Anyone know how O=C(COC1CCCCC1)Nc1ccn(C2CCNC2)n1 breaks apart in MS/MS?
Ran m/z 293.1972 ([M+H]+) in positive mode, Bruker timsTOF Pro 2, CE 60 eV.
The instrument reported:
{"mz": 68.0493, "int": 13}
{"mz": 69.0449, "int": 17}
{"mz": 70.0652, "int": 100}
{"mz": 83.0855, "int": 12}
{"mz": 84.0559, "int": 50}
{"mz": 94.0401, "int": 40}
{"mz": 96.0559, "int": 42}
{"mz": 124.0511, "int": 20}
